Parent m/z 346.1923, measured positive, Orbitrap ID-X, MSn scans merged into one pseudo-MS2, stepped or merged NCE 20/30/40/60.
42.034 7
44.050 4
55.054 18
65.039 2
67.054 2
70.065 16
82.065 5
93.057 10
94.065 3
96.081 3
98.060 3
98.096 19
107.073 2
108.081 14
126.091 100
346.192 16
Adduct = [M+H]+
Neutral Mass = 345.1853
Formula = C19H24FN3O2
Fragments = 126.091 C7H12NO+, 108.081 C7H10N+, 98.096 C6H12N+, 93.057 C6H7N+, 82.065 C5H8N+, 70.065 C4H8N+, 55.054 C4H7+, 42.034 C2H4N+
Smiles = n1c(C2CCCN(C(=O)C3CCN(C)CC3)C2)oc2cc(F)ccc12
